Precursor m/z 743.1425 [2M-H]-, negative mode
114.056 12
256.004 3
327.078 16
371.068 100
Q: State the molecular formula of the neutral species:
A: C16H15F3N2O3S
Q: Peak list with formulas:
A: 371.068 C16H14F3N2O3S-, 114.056 C5H8NO2-
Q: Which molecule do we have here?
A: (2R)-1-{3-[5-(trifluoromethyl)-1,3-benzothiazol-2-yl]propanoyl}pyrrolidine-2-carboxylic acid
Q: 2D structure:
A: O=C(O)C1CCCN1C(=O)CCc1nc2cc(C(F)(F)F)ccc2s1
Q: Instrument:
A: Bruker timsTOF Pro 2
Q: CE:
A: 40 eV
Q: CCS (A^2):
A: 247.8
